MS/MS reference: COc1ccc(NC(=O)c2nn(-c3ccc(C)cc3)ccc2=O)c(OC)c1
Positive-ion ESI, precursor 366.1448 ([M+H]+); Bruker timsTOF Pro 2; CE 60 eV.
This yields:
77.039 6
91.055 7
103.055 11
110.060 5
115.042 10
117.058 4
118.065 7
128.051 4
130.066 58
138.055 14
142.053 100
155.061 9
156.068 6
157.076 5
158.060 8
159.020 5
159.067 8
162.056 6
174.043 8
185.072 22
CCS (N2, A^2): 188.7
